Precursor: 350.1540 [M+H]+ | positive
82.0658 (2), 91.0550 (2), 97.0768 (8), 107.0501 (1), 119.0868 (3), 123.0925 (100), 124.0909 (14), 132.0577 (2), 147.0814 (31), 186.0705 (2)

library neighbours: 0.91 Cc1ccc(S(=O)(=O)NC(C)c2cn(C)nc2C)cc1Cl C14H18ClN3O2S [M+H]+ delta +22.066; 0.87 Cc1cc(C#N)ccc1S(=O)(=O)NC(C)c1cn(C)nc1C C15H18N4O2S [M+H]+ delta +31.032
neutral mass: 349.1460
formula: C17H23N3O3S
fragments: 147.0814 C10H11O+, 123.0925 C7H11N2+, 97.0768 C5H9N2+
diagnostic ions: 91.0550 = benzyl/tropylium
rdbe: 8
name: 2-(2,3-dihydro-1-benzofuran-5-yl)-N-[1-(1,3-dimethyl-1H-pyrazol-4-yl)ethyl]ethane-1-sulfonamide
smiles: Cc1nn(C)cc1C(C)NS(=O)(=O)CCc1ccc2c(c1)CCO2
instrument: Bruker timsTOF Pro 2
collision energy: 40 eV
ccs: 182.7
